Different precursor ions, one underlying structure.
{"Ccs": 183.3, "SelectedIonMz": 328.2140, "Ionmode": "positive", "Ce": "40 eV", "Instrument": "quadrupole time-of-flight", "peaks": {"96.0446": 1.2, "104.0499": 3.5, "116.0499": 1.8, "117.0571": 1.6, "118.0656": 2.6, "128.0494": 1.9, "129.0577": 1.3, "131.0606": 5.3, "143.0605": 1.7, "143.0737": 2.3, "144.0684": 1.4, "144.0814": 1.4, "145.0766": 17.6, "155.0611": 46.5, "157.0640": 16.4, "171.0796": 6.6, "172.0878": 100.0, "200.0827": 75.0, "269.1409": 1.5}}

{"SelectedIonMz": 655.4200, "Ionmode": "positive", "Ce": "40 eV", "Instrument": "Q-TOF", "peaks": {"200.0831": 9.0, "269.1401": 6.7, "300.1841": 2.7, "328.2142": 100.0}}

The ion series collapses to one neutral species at 327.2067 from 328.2140 as [M+H]+; 327.2064 from 655.4200 as [2M+H]+.
1. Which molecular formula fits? C18H25N5O
2. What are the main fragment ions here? from the [2M+H]+ precursor, 328.2142 C18H26N5O+; 269.1401 C15H17N4O+; 200.0831 C11H10N3O+
3. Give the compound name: N-(3-{3-[ethyl(methyl)amino]pyrrolidine-1-carbonyl}phenyl)-1-methyl-1H-pyrazol-4-amine
4. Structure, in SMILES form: CCN(C)C1CCN(C(=O)c2cccc(Nc3cnn(C)c3)c2)C1
